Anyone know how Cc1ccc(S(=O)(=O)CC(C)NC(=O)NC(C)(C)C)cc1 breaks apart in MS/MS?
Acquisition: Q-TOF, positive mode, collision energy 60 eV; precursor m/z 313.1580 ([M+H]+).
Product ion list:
* (91.055,999)
* (117.069,71)
* (65.037,63)
* (67.054,49)
* (110.992,38)
* (105.069,34)
* (139.022,22)
CCS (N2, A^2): 257.7
